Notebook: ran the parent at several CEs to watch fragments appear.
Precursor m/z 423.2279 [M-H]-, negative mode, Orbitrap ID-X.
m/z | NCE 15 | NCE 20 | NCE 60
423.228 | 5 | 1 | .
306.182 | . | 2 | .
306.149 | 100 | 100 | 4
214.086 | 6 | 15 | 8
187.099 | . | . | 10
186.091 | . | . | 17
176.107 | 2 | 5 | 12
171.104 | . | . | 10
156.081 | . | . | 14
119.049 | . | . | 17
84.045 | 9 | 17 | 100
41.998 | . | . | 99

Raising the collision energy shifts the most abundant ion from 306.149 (C20H20NO2-) to 84.045 (C4H6NO-).
1. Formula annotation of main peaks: 306.149 C20H20NO2-, 186.091 C12H12NO-, 176.107 C11H14NO-, 156.081 C11H10N-, 84.045 C4H6NO-, 41.998 CNO-
2. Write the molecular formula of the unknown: C25H32N2O4
3. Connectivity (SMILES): C(=O)(NC(Cc1ccccc1)C(=O)NCCCC(=O)OC)c1ccc(C(C)(C)C)cc1
